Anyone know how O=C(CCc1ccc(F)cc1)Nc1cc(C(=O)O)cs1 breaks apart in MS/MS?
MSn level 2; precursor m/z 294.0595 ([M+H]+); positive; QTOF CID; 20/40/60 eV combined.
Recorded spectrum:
MZ 67.042 INT 137; MZ 77.038 INT 116; MZ 83.028 INT 70; MZ 89.040 INT 26; MZ 95.029 INT 20; MZ 98.003 INT 21; MZ 98.006 INT 72; MZ 98.990 INT 92; MZ 99.014 INT 25; MZ 100.022 INT 267; MZ 103.055 INT 530; MZ 109.045 INT 952; MZ 123.061 INT 901; MZ 126.001 INT 225; MZ 144.011 INT 999; MZ 151.055 INT 24; MZ 294.061 INT 43
